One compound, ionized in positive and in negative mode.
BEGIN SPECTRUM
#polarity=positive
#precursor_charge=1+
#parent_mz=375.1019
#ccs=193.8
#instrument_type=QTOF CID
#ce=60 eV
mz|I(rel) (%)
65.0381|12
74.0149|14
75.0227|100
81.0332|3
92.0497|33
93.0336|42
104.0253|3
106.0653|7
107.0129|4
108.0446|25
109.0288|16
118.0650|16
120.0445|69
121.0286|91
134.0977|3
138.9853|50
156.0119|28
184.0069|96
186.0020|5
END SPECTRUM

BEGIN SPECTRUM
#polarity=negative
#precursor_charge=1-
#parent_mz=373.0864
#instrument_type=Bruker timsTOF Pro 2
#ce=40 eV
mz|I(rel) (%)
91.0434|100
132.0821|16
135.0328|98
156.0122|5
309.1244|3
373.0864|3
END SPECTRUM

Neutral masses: 374.0946 from 375.1019 as [M+H]+, 374.0937 from 373.0864 as [M-H]-.
Elemental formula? C18H18N2O5S
Annotate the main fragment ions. from the [M+H]+ precursor, 184.0069 C7H6NO3S+; 138.9853 C6H3O2S+; 121.0286 C7H5O2+; 120.0445 C7H6NO+; 75.0227 C6H3+
Write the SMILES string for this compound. C1Cc2ccccc2N(C(=O)COC(=O)c2ccc(S(N)(=O)=O)cc2)C1
Compound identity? 2-oxo-2-(1,2,3,4-tetrahydroquinolin-1-yl)ethyl 4-sulfamoylbenzoate
